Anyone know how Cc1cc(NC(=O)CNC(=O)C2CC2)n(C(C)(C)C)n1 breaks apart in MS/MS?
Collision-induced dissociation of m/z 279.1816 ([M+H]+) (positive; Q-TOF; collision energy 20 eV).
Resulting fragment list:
mass/charge: 98.072; 223.120; 126.055; 205.108; 155.093
abundance: 100; 23; 10; 3; 2
CCS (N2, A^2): 166.9
